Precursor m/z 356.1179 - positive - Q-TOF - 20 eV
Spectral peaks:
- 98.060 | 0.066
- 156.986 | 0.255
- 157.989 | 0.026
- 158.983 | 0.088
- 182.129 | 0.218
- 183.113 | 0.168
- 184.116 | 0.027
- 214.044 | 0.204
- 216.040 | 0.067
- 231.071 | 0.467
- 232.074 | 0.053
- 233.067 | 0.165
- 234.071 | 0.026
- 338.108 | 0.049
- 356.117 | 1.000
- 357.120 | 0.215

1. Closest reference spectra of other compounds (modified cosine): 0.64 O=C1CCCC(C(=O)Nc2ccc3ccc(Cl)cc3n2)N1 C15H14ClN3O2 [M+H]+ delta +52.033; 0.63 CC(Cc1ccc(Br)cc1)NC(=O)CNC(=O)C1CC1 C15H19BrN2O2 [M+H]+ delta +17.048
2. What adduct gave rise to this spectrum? [M+H]+
3. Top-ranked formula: C16H19ClFN3O3
4. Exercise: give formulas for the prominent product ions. 231.071 C10H13ClFN2O+, 182.129 C9H16N3O+, 156.986 C7H3ClFO+
5. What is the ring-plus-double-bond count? 8
6. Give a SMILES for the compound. N(CC(C)NC(=O)c1ccc(F)cc1Cl)C(=O)C1CCCC(=O)N1
